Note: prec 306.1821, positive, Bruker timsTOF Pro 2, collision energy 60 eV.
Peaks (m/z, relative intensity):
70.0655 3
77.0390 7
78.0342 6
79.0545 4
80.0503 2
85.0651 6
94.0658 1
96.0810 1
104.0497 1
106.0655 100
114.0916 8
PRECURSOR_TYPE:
[M+H]+
Monoisotopic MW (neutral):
305.1739
Looking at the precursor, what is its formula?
C16H24N3O3+
Dominant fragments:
114.0916 C6H12NO+, 106.0655 C7H8N+, 85.0651 C5H9O+, 78.0342 C5H4N+, 77.0390 C6H5+
Interpret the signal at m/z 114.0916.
C6H12NO+
Loss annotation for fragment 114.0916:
C10H12N2O2
Provide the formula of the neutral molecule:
C16H23N3O3
Degrees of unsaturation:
7
What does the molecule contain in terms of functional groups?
amide, lactam, alcohol, pyridine
Putative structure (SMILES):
CN(CCc1ccncc1)C(=O)CN1CCCCC(O)C1=O
